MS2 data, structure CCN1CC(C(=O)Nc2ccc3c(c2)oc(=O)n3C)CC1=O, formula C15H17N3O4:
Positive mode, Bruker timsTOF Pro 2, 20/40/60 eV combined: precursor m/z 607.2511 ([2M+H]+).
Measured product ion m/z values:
strong (>30%): 304.1292
medium (5-30%): 140.0710 165.0657
weak (<5%): 112.0761 247.0696
Collision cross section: 237.1
